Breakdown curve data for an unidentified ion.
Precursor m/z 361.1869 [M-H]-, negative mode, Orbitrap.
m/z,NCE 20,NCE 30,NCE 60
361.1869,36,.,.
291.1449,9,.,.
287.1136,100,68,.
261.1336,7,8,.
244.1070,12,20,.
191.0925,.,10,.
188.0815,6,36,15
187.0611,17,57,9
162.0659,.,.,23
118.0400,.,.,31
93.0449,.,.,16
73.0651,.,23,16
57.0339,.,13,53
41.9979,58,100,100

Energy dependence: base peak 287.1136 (C14H15N4O3-) at low CE -> 41.9979 (CNO-) at high CE.
Fragment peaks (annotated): 287.1136 C14H15N4O3-; 244.1070 C13H14N3O2-; 188.0815 C10H10N3O-; 187.0611 C9H7N4O-; 73.0651 C4H9O-; 41.9979 CNO-. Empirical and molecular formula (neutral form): C18H26N4O4. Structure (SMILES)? CC(C)C(=O)Nc1ncccc1C(=O)NC1CN(C(=O)OC(C)(C)C)C1.
